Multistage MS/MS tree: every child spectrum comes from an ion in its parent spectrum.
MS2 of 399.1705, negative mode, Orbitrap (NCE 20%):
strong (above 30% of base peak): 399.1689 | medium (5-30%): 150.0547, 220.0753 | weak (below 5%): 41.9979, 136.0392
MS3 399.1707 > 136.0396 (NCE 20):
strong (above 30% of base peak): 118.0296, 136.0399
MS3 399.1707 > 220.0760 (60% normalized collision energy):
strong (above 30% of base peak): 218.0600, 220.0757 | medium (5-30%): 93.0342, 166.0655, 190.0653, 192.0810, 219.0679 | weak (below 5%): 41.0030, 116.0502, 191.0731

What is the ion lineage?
C25H23N2O3- -(C18H17NO)-> C7H6NO2-
C25H23N2O3- -(C10H13NO2)-> C15H10NO-
- What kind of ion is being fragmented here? [M-H]-
- Which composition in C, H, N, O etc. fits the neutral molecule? C25H24N2O3
- SMILES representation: c1(OC)ccc(C(CNC(=O)c2ccccc2OC)c2c[nH]c3ccccc23)cc1
